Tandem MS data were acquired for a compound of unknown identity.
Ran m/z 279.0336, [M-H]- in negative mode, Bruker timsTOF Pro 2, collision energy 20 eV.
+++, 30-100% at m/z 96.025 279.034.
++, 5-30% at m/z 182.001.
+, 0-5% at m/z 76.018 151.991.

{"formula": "C13H10ClFN2O2", "smiles": "COc1cc(NC(=O)c2ccncc2F)ccc1Cl"}
